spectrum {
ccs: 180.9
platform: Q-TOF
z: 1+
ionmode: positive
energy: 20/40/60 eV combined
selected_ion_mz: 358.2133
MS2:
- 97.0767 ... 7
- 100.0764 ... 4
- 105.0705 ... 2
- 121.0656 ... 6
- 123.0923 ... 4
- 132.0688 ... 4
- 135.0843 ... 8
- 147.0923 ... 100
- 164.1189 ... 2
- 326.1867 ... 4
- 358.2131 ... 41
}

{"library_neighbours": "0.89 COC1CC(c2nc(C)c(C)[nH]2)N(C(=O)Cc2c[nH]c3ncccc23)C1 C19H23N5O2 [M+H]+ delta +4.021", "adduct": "[M+H]+", "formula": "C20H27N3O3", "precursor_ion": "C20H28N3O3+", "fragments": "326.1867 C19H24N3O2+; 147.0923 C9H11N2+; 132.0688 C8H8N2+; 123.0923 C7H11N2+; 121.0656 C8H9O+; 100.0764 C5H10NO+; 97.0767 C5H9N2+", "groups": "amide; methoxy; benzene ring; pyrrolidine; imidazole", "smiles": "c1(CCC(=O)N2CC(OC)CC2c2nc(C)c(C)[nH]2)cccc(OC)c1"}
